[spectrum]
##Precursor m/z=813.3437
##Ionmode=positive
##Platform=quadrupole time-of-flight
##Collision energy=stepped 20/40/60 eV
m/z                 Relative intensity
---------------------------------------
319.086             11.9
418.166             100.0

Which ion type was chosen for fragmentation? [2M+Na]+. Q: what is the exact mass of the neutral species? 395.1769. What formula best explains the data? C18H23F2N5O3. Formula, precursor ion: C36H46F4N10NaO6+. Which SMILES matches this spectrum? Cc1nn(C)c(OCC2CCCCO2)c1C(=O)NCc1nccc(C(F)F)n1.
